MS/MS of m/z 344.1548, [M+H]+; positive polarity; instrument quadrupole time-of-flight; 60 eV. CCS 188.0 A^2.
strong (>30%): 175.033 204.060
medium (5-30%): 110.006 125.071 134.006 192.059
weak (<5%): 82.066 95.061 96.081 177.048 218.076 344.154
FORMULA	C17H21N5OS
SMILES	Cc1cc(N2CCC3(CC2)CNC(=O)N3C)nc(-c2cccs2)n1
